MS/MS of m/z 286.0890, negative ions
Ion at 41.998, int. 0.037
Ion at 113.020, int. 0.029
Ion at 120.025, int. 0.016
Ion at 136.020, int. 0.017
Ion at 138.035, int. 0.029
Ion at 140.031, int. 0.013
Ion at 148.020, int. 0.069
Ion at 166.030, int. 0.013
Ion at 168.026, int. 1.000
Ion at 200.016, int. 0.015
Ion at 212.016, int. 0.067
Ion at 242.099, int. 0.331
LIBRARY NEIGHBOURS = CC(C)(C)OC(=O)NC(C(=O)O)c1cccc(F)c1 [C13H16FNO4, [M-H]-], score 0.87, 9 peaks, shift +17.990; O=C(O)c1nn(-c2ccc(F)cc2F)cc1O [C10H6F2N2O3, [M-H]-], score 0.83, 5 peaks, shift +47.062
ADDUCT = [M-H]-
FORMULA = C13H15F2NO4
FRAGMENTS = 242.099 C12H14F2NO2-; 41.998 CNO-
DIAGNOSTIC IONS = 41.998 = cyanate
SMILES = CC(C)(C)OC(=O)NC(C(=O)O)c1ccc(F)cc1F
INSTRUMENT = Orbitrap ID-X
COLLISION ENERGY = NCE 15
